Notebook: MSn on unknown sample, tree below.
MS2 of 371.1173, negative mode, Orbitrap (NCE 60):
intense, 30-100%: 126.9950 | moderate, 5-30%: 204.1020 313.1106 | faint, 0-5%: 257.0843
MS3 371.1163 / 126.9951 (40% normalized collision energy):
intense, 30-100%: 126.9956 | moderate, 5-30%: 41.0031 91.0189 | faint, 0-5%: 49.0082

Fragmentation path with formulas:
C20H20ClN2O3-, minus C14H16N2O2 gives C6H4ClO-
Precursor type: [M-H]-
Which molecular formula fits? C20H21ClN2O3
What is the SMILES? Cc1ccc(NC(=O)COc2ccc(Cl)cc2)cc1N1CCCCC1=O
